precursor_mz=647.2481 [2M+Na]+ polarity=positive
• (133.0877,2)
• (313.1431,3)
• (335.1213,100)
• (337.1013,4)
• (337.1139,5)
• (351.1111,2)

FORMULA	C18H20N2OS
PRECURSOR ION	C36H40N4NaO2S2+
SMILES	Cc1ccc(C(=O)Nc2ccccc2SC2CCCC2)cn1
INSTRUMENT	Bruker timsTOF Pro 2
COLLISION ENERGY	20 eV
CCS	259.9
